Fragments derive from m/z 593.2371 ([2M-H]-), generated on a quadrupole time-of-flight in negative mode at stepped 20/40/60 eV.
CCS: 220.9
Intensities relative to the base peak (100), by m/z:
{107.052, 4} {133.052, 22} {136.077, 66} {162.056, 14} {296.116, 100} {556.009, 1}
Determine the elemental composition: C15H15N5O2
Assigned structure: O=C(NCCc1cccc(O)c1)Nc1nc2ccccn2n1
